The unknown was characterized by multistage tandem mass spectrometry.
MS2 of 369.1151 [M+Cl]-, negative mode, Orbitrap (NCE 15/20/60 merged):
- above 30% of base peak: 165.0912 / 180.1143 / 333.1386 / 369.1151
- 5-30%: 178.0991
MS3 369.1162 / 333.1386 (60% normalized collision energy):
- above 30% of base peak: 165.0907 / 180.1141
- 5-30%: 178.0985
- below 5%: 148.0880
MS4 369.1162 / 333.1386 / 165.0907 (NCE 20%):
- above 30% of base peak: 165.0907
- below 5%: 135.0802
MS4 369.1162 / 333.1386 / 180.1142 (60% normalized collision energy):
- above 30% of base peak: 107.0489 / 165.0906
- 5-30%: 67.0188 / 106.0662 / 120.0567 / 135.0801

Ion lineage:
C16H22ClN4O2S-, minus ClH gives C16H21N4O2S-, minus C8H10NOS gives C8H11N3O-
C16H22ClN4O2S-, minus ClH gives C16H21N4O2S-, minus C7H7NOS gives C9H14N3O-
Which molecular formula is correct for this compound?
C16H22N4O2S
Connectivity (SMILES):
CC(NC(=O)Nc1cc(C2CCCOC2)nn1C)c1cccs1
